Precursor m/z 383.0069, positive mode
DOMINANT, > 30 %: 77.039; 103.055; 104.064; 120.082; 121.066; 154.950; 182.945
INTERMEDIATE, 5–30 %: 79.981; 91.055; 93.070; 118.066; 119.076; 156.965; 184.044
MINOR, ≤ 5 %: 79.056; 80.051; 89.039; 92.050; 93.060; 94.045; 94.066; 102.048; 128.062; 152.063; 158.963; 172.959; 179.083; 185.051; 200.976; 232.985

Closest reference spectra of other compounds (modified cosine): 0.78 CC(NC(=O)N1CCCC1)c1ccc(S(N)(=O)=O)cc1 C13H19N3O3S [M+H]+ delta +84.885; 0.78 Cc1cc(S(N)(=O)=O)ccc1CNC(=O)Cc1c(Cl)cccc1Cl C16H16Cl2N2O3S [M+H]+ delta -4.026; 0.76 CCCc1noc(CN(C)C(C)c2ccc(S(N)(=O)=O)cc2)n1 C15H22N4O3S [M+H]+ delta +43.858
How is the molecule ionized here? [M+H]+
Which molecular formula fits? C15H15BrN2O3S
Interpreted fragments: 182.945 C7H4BrO+, 154.950 C6H4Br+, 120.082 C8H10N+, 104.064 C8H8+, 103.055 C8H7+, 91.055 C7H7+, 79.981 H2NO2S+, 77.039 C6H5+
Determine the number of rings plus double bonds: 9
Structure, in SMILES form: CC(NC(=O)c1cccc(Br)c1)c1ccc(S(N)(=O)=O)cc1
Give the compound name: 3-bromo-N-[1-(4-sulfamoylphenyl)ethyl]benzamide
Instrument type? Bruker timsTOF Pro 2
Energy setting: 60 eV
Collision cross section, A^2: 188.2
